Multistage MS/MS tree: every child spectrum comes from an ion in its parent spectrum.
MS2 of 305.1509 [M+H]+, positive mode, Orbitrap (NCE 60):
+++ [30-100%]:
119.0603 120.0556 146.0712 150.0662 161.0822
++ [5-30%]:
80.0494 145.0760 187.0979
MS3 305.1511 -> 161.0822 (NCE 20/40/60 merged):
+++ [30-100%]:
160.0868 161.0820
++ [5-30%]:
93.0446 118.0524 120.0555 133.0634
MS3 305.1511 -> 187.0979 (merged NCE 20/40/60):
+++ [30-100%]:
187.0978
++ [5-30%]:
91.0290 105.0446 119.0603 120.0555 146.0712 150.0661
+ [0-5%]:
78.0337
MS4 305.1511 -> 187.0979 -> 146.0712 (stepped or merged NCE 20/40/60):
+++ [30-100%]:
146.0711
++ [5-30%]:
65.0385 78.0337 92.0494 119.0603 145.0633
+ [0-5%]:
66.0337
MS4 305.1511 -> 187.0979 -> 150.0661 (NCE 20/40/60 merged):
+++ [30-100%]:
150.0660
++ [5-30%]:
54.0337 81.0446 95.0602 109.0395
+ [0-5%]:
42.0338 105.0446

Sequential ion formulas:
C17H17N6+ -(C9H8N2)-> C8H9N4+
C17H17N6+ -(C7H6N2)-> C10H11N4+ -(C2H3N)-> C8H8N3+
{"formula": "C17H16N6", "smiles": "C1(n2cnc3ccccc32)CN(c2nccn3nc(C)cc23)C1"}
